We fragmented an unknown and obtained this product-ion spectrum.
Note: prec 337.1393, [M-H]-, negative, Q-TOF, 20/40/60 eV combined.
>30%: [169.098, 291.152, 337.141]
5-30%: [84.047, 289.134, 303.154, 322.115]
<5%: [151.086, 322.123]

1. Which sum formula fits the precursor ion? C17H22FN2O2S-
2. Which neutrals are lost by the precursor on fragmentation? CH3 (a methyl radical) to 322.115
3. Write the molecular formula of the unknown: C17H23FN2O2S
4. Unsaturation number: 7
5. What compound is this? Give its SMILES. CCC(C(=O)NCc1ccc(F)cc1CSC)N1CCCC1=O
